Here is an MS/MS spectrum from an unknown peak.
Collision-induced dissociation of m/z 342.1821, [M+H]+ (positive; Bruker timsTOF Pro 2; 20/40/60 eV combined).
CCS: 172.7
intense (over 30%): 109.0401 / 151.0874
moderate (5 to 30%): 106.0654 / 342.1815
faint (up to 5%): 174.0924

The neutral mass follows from [M+H]+ as 342.1821 - 1.0073 = 341.1748 Da.
We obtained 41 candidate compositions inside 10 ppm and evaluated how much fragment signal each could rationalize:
C12H23N9OS +0.6 ppm, 100%
C16H24FN3O4 -0.8 ppm, 100%
C19H23N3O3 +2.6 ppm, 100%
C14H24ClN7O +5.1 ppm, 100%
Fragment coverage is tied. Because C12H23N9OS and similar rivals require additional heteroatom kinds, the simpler C19H23N3O3 is chosen (+2.6 ppm; RDBE 10).
Explained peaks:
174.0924 C11H12NO+, loss of C8H12N2O2
151.0874 C8H11N2O+, loss of C11H13NO2
109.0401 C5H5N2O+, loss of C14H19NO2
106.0654 C7H8N+, loss of C12H16N2O3
Top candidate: (5-oxo-1-phenylpyrrolidin-3-yl)methyl 5-methyl-1-(propan-2-yl)-1H-pyrazole-4-carboxylate, C19H23N3O3, SMILES C1(COC(=O)c2cnn(C(C)C)c2C)CC(=O)N(c2ccccc2)C1
Other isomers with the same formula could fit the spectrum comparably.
